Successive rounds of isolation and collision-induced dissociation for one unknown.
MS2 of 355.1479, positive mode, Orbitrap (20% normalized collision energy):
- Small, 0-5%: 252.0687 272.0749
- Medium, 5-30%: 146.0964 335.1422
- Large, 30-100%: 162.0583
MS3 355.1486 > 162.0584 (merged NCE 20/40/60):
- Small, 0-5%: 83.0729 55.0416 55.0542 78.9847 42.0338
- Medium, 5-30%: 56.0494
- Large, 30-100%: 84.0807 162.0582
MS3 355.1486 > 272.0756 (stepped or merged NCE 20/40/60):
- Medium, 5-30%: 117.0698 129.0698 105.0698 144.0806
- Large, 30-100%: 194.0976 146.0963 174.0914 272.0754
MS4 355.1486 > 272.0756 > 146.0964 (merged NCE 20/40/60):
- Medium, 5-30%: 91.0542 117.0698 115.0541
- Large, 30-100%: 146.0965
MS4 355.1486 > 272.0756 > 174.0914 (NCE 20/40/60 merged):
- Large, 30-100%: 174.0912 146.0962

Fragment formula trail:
C17H24FN2O3S+ -(C11H12FNO)-> C6H12NO2S+
Ionization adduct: [M+H]+. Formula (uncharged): C17H23FN2O3S. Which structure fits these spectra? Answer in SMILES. CS(=O)(=O)N1CCCCC1C(=O)N1CCC(F)(c2ccccc2)C1. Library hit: 2-(3-fluoro-3-phenylpyrrolidine-1-carbonyl)-1-methanesulfonylpiperidine.
